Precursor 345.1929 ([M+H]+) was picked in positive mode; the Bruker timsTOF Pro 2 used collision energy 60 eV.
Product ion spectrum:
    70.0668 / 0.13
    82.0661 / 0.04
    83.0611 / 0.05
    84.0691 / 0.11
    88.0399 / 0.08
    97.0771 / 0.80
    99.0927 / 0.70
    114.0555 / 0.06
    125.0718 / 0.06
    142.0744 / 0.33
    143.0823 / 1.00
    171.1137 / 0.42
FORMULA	C18H24N4O3
SMILES	CCOC(=O)N1CCN(Cc2nnc(Cc3ccccc3C)o2)CC1
